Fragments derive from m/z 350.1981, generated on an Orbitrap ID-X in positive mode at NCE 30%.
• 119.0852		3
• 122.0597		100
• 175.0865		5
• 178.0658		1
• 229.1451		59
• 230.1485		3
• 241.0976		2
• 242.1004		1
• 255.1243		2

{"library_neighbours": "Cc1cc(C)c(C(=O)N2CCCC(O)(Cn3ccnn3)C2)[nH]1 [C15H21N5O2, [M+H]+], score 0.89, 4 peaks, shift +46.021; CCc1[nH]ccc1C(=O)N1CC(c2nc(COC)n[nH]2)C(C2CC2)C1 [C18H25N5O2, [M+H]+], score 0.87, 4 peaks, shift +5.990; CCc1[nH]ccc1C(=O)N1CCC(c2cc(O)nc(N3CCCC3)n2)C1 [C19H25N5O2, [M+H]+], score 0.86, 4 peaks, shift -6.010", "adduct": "[M+H]+", "neutral_mass": "349.1903", "formula": "C20H23N5O", "smiles": "Cc1cc(C(=O)N2CCC(c3nc(-c4ccccc4)n[nH]3)CC2)c(C)[nH]1"}
